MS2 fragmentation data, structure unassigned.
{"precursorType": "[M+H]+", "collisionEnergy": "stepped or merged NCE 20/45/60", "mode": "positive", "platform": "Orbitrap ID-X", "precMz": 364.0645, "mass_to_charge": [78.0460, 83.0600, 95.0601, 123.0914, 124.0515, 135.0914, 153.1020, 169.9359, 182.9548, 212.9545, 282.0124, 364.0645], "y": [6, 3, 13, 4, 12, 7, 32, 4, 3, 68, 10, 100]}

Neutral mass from [M+H]+: 364.0645 - 1.0073 = 363.0572 Da.
Allowing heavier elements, C16H18BrN3O2 fits at -2.8 ppm (RDBE 9).
Major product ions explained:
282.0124 C12H13BrNO2+, loss of C4H6N2
212.9545 C8H6BrO2+, loss of C8H13N3
135.0914 C8H11N2+, loss of C8H8BrNO2
123.0914 C7H11N2+, loss of C9H8BrNO2
95.0601 C5H7N2+, loss of C11H12BrNO2
83.0600 C4H7N2+, loss of C12H12BrNO2
78.0460 C6H6+, loss of C10H13BrN3O2
Fragment-to-structure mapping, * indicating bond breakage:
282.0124 *CC1CN(C(=O)c2cc(OC)ccc2Br)C1
212.9545 *C(=O)c1cc(OC)ccc1Br
135.0914 *CC(C*)Cn1cc(C)cn1
95.0601 *Cn1cc(C)cn1
Confirmed: COc1ccc(Br)c(C(=O)N2CC(Cn3cc(C)cn3)C2)c1 (C16H18BrN3O2).
